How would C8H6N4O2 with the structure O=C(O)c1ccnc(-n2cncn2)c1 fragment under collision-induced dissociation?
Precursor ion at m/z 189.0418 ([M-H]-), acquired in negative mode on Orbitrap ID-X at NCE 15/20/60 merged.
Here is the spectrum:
189.0413  14 <C8H5N4O2-> / 145.0515  45 <C7H5N4-> / 118.0406  64 / 68.0249  100 <C2H2N3->
